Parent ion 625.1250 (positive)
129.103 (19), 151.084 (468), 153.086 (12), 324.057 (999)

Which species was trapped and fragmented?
[2M+Na]+
What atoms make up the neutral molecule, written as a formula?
C10H15N5O2S2
Main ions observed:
151.084 C6H12N2NaO+
Notes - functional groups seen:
amide, urea, thioether, piperidine
Write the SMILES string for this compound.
s1nc(SC)nc1NC(=O)N1CCCC(C(N)=O)C1
Instrument:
Bruker timsTOF Pro 2
Which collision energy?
20/40/60 eV combined
Collision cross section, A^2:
220.7
